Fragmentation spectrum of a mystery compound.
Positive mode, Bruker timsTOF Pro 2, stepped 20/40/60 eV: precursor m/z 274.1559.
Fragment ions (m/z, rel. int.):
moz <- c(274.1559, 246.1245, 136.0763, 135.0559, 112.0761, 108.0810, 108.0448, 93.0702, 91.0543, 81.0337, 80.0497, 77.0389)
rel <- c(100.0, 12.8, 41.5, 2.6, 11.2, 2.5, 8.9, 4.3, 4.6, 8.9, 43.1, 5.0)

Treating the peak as [M+H]+ leaves a neutral of 274.1559 - 1.0073 = 273.1486 Da.
Neutral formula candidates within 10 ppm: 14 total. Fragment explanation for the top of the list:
C12H20FN3O3 -0.9 ppm, 89%
C13H24NO3P -2.8 ppm, 89%
C15H19N3O2 +3.3 ppm, 100%
C8H16FN9O +8.9 ppm, 91%
C12H23N3O2S -9.1 ppm, 89%
Note: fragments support C15H19N3O2 best. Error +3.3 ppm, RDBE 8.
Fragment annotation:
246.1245 C13H16N3O2+, loss of ethylene (C2H4)
136.0763 C8H10NO+, loss of C7H10N2O
108.0448 C6H6NO+, loss of C9H14N2O
80.0497 C5H6N+, loss of C10H14N2O2
77.0389 C6H5+, loss of C9H15N3O2
Annotated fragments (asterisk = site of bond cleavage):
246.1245 *Oc1cccc(Cn2cnc(C(C)C)cc2=O)n1
136.0763 *Cc1cccc(OCC)n1
80.0497 *c1cccc(*)n1
Annotation: CCOc1cccc(Cn2cnc(C(C)C)cc2=O)n1, C15H19N3O2
